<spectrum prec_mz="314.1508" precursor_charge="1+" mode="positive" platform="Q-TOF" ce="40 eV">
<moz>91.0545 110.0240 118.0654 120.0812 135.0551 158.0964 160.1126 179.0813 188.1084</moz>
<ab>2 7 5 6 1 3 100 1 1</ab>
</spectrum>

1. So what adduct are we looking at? [M+H]+
2. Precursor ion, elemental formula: C17H20N3O3+
3. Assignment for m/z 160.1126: C11H14N+
4. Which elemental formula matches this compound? C17H19N3O3
5. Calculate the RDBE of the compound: 10
6. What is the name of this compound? 5-methyl-N-[1-(4-methylphenyl)-2-oxopiperidin-3-yl]-1,2-oxazole-3-carboxamide
7. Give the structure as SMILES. Cc1cc(C(=O)NC2CCCN(c3ccc(C)cc3)C2=O)no1
